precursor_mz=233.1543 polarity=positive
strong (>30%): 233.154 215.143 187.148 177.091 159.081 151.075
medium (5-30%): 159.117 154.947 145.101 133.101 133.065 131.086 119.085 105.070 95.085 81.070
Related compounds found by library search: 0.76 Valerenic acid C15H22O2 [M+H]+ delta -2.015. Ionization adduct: [M+H]+. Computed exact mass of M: 232.1463. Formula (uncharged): C15H20O2. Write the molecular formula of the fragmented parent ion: C15H21O2+. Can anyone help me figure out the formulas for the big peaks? 215.143 C15H19O+; 187.148 C14H19+; 151.075 C9H11O2+. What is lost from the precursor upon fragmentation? H2O (water) to 215.143; CH2O2 (formic acid (or H2O + CO)) to 187.148. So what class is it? Prenol lipids / Terpene lactones. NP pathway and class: Terpenoids > Sesquiterpenoids. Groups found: lactone. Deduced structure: C=C1CCCC2(C)CC3OC(=O)C(C)=C3CC12. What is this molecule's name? Atractylenolide II. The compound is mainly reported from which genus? Atractylodes. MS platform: Orbitrap ID-X. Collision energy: NCE 30%.
